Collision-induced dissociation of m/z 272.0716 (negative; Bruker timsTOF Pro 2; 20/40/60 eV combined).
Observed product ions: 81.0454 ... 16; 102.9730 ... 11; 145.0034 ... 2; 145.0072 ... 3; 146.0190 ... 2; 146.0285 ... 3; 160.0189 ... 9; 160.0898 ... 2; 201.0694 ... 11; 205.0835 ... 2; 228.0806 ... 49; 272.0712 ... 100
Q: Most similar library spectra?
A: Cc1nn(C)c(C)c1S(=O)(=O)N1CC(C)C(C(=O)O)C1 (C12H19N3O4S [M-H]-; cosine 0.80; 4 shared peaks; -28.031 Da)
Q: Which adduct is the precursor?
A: [M-H]-
Q: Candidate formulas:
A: C10H15N3O4S (+2.0 ppm), C9H20ClNO4S (-4.7 ppm), C7H13F2N3O6 (+6.0 ppm); 36 CHNOPSFCl formulas within 10 ppm
Q: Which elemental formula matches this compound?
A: C10H15N3O4S
Q: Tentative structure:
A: Cn1cc(S(=O)(=O)N2CCC(C(=O)O)CC2)cn1
